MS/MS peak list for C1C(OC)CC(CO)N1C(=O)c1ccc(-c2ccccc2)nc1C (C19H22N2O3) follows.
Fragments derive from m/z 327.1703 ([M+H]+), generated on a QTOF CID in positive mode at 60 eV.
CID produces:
104.050/7.1,
115.055/28.7,
127.055/4.0,
128.063/8.2,
140.062/2.2,
141.070/76.6,
151.055/4.7,
152.058/2.4,
153.060/9.6,
166.066/4.2,
167.074/74.3,
168.082/100.0,
170.097/8.0,
196.076/7.8,
198.093/3.9
Ion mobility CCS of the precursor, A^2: 181.4
